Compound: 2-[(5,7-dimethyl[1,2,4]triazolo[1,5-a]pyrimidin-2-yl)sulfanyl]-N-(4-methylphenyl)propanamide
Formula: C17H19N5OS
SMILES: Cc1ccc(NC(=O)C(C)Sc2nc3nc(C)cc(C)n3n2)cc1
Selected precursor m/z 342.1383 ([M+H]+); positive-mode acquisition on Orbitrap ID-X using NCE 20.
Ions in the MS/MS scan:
**high [>30%]** 235.0646 [C10H11N4OS+]
**mid [5-30%]** 207.0697 [C9H11N4S+],221.0490 [C9H9N4OS+],342.1379 [C17H20N5OS+]
